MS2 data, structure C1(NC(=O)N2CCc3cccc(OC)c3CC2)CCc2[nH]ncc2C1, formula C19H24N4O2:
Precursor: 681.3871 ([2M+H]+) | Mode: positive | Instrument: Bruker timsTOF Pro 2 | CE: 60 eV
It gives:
[121.076,0.08; 149.098,0.05; 161.096,0.22; 178.123,1.00; 204.102,0.77; 205.110,0.06; 341.197,0.07]
CCS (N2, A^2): 258.8
